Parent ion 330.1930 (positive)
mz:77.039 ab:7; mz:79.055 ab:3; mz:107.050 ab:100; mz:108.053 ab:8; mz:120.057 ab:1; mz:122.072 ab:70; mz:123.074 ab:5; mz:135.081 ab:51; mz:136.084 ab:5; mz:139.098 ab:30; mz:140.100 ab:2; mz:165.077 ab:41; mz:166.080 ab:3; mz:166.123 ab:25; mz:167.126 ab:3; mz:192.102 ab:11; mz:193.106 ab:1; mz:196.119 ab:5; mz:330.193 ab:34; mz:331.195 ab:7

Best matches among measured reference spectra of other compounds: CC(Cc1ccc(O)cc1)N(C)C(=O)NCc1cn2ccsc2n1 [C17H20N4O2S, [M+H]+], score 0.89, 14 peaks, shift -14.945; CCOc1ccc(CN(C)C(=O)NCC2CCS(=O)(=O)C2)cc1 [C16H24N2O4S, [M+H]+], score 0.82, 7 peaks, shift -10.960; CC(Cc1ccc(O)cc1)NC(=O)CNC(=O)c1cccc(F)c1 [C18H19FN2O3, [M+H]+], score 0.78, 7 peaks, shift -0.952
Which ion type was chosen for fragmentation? [M+H]+
Neutral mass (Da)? 329.1852
What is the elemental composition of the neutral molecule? C17H23N5O2
Which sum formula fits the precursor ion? C17H24N5O2+
What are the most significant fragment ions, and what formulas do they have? 135.081 C9H11O+, 122.072 C6H8N3+, 107.050 C7H7O+
Resolved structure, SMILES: C1CC(NC(=O)N(C)C(C)Cc2ccc(O)cc2)c2ncnn2C1
Instrument: Bruker timsTOF Pro 2
Energy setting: stepped 20/40/60 eV
Collision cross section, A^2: 172.7
